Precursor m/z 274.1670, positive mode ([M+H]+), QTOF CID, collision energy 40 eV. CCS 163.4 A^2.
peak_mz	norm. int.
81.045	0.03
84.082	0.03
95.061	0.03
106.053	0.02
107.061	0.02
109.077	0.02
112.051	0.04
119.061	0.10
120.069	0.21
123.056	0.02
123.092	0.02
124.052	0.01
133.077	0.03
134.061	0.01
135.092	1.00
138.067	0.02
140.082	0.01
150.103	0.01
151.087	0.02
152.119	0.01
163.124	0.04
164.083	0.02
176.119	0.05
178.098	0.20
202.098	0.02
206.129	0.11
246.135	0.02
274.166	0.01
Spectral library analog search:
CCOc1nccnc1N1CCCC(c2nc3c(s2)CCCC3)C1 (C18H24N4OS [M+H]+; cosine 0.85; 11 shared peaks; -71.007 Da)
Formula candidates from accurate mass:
C11H20FN5O2 (-1.4 ppm), C14H19N5O (+2.8 ppm), C8H21F2N5O3 (-5.6 ppm), C13H23NO5 (+7.7 ppm); 10 CHNOPSFCl formulas within 10 ppm
Which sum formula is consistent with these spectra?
C14H19N5O
Substructure-indicative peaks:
84.082 = tetrahydropyridinium (piperidine type)
Candidate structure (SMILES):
CCOc1cc(N2CCCC(c3ncc[nH]3)C2)ncn1
